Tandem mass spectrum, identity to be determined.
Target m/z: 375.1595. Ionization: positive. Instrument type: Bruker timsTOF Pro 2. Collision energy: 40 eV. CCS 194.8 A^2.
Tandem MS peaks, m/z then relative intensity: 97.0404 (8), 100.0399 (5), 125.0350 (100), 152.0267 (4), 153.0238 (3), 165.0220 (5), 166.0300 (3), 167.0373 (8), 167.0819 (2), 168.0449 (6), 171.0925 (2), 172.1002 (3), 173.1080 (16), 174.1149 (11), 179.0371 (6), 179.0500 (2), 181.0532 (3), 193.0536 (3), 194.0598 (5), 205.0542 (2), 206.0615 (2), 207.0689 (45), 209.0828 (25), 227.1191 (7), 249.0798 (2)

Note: [M+H]+ assumed; M = 375.1595 - 1.0073 = 374.1522 Da.
Exam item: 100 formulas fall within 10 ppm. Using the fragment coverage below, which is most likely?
C17H22N6O2S -0.7 ppm, 100%
C15H24FN4O4P +0.8 ppm, 96%
C14H20F2N6O4 +2.2 ppm, 96%
C19H23ClN4O2 +3.4 ppm, 98%
C18H23N4O3P +3.9 ppm, 99%
Fragment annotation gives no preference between C19H23ClN4O2 and C17H22N6O2S; C19H23ClN4O2 is the formula (+3.4 ppm, RDBE 10).
Annotated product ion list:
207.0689 C11H12ClN2+, loss of C8H12N2O2
194.0598 C13H8NO+, loss of C6H16ClN3O
179.0371 C9H8ClN2+, loss of C10H16N2O2
174.1149 C11H14N2+, loss of C8H10ClN2O2
173.1080 C11H13N2+, loss of C8H11ClN2O2
167.0373 C8H8ClN2+, loss of C11H16N2O2
165.0220 C8H6ClN2+, loss of C11H18N2O2
125.0350 C5H5N2O2+, loss of C14H19ClN2
97.0404 C4H5N2O+, loss of C15H19ClN2O
Fragmentation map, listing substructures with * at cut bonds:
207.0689 *N1CCN(C2CC2)c2ccc(Cl)cc21
174.1149 *c1ccc2c(c1)N(*)CCN2C1CC1
173.1080 *c1ccc2c(c1)N(*)CCN2C1CC1
167.0373 *N1CCN(*)c2cc(Cl)ccc21
Formula C19H23ClN4O2 - structure N1(C2CC2)CCN(C(=O)CCc2nc(C(C)C)no2)c2cc(Cl)ccc21.
Alternative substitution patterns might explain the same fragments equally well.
